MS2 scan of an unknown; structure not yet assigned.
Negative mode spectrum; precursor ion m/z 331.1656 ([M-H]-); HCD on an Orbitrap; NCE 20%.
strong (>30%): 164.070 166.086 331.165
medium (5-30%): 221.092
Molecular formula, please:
C18H24N2O4
Contained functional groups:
ester, amide, methoxy, benzene ring
Name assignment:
Methyl 4-(2-(cyclohexanecarboxamido)acetamido)-3-methylbenzoate
Structure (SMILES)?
COC(=O)c1ccc(NC(=O)CNC(=O)C2CCCCC2)c(C)c1
